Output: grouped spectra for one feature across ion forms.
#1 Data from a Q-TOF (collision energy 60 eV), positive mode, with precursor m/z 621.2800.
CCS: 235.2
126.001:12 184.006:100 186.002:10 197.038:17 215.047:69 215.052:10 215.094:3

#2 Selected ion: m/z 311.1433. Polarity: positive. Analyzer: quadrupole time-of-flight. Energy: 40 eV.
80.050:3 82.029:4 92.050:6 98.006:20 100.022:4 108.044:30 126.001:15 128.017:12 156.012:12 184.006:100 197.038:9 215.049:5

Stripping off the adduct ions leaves 310.1364 from 621.2800 as [2M+H]+; 310.1360 from 311.1433 as [M+H]+.
Formula	C15H22N2O3S
Fragments	from the [2M+H]+ precursor, 215.047 C8H11N2O3S+, 197.038 C8H9N2O2S+, 184.006 C7H6NO3S+, 126.001 C5H4NOS+
Smiles	CN(C(=O)c1ncccc1S(C)(=O)=O)C1CCCCCC1
